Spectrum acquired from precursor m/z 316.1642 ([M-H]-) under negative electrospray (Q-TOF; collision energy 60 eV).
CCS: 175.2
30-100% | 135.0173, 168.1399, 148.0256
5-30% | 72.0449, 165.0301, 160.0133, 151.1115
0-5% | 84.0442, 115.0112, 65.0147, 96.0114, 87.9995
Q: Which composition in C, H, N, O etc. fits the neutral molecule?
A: C15H22F3N3O
Q: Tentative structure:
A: C(NC(=O)C1(C)CCC(C)C1(C)C)c1nc(C(F)(F)F)c[nH]1
